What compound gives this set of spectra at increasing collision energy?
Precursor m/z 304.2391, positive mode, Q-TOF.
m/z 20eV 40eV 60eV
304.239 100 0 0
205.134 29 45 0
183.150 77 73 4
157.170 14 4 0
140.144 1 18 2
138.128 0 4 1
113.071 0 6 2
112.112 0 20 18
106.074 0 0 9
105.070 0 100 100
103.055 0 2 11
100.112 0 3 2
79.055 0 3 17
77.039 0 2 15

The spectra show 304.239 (C18H30N3O+) as the strongest signal at low energy, with 105.070 (C8H9+) taking its place at high energy.
1. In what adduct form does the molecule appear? [M+H]+
2. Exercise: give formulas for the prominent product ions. 205.134 C12H17N2O+; 183.150 C10H19N2O+; 157.170 C9H21N2+; 140.144 C9H18N+; 112.112 C7H14N+; 105.070 C8H9+; 103.055 C8H7+; 79.055 C6H7+
3. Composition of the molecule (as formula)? C18H29N3O
4. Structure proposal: Cc1cccc(CNC(=O)NCCCN2CCCC(C)C2)c1
5. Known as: 1-[(3-methylphenyl)methyl]-3-[3-(3-methylpiperidin-1-yl)propyl]urea
